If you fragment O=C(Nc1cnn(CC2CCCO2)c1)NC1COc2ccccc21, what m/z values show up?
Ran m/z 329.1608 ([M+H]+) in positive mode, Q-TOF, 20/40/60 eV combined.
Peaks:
# Minor (≤ 5 %)
67.054 [C5H7+] 122.036 [C5H4N3O+]
# Intermediate (5–30 %)
85.065 [C5H9O+] 110.035 [C4H4N3O+] 119.049 [C8H7O+] 127.062 [C4H7N4O+] 194.093 [C9H12N3O2+] 329.161 [C17H21N4O3+]
# Dominant (> 30 %)
91.054 [C7H7+] 211.120 [C9H15N4O2+]
Ion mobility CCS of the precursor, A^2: 183.2
